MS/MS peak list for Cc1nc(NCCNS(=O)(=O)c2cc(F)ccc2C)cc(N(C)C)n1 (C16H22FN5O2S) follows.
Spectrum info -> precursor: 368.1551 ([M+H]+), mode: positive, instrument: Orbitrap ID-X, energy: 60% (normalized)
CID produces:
95.060	230	C5H7N2+
109.045	125	C7H6F+
123.079	350	C6H9N3+
137.095	999	C7H11N3+
138.102	142	C7H12N3+
151.098	277	C7H11N4+
152.105	232	C7H12N4+
153.113	170	C7H13N4+
165.113	988	C8H13N4+
166.121	263	C8H14N4+
179.129	642	C9H15N4+
368.155	107	C16H23FN5O2S+
